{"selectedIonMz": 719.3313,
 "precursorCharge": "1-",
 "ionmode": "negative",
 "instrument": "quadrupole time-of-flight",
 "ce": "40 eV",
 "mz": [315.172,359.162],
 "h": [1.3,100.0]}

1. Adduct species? [2M-H]-
2. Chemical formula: C19H24N2O5
3. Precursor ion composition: C38H47N4O10-
4. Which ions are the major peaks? 359.162 C19H23N2O5-
5. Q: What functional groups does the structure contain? carboxylic acid, amide, benzene ring, piperidine
6. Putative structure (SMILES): O=C(O)C1CCN(C(=O)c2ccc(NC(=O)C3CCCOC3)cc2)CC1
7. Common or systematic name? 1-[4-(oxane-3-amido)benzoyl]piperidine-4-carboxylic acid
